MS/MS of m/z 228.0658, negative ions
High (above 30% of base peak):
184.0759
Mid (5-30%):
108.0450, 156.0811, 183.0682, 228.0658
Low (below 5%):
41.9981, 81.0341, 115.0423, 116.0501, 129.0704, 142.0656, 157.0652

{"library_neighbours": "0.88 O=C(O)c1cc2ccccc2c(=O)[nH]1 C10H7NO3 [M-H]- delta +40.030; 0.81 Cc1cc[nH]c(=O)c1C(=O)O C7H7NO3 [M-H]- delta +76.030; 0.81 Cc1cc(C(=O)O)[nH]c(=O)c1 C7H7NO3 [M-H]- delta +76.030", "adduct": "[M-H]-", "neutral_mass": "229.0739", "formula": "C13H11NO3", "precursor_ion": "C13H10NO3-", "fragments": "184.0759 C12H10NO-; 156.0811 C11H10N-; 108.0450 C6H6NO-", "smiles": "O=C(O)c1c(-c2ccccc2)noc1C1CC1", "instrument": "Orbitrap ID-X", "collision_energy": "NCE 15%"}
